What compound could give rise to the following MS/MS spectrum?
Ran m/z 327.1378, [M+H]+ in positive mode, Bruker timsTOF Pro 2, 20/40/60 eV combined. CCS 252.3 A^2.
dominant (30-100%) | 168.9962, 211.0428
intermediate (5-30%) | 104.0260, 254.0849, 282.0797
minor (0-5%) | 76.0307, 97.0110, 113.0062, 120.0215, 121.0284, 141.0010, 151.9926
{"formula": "C15H22N2O4S", "smiles": "CN(C)C(=O)C(C)NC(=O)c1ccccc1S(=O)(=O)C(C)C"}
